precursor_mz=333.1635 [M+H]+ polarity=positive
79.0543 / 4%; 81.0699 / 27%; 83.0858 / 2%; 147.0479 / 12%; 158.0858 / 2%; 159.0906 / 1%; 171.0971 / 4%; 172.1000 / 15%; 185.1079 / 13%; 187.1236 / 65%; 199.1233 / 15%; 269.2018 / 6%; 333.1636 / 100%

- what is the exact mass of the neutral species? 332.1558
- Formulas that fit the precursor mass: C16H18F2N6 (+0.4 ppm), C18H24N2O2S (+1.1 ppm), C12H27Cl2FN4O (+4.9 ppm); 52 CHNOPSFCl formulas within 10 ppm
- Give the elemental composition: C18H24N2O2S
- Write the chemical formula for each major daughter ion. 269.2018 C18H25N2+; 199.1233 C13H15N2+; 187.1236 C12H15N2+; 185.1079 C12H13N2+; 172.1000 C11H12N2+; 147.0479 C6H11O2S+; 81.0699 C6H9+; 79.0543 C6H7+
- Neutral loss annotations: O2S (sulfur dioxide) to 269.2018
- Count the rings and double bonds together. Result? 8
- So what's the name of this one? 4-{[(3-ethyl-2-methylquinolin-4-yl)amino]methyl}-1lambda6-thiane-1,1-dione
- Structure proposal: CCc1c(C)nc2ccccc2c1NCC1CCS(=O)(=O)CC1
- MS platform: Bruker timsTOF Pro 2
- Which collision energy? 40 eV
- CCS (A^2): 181.4
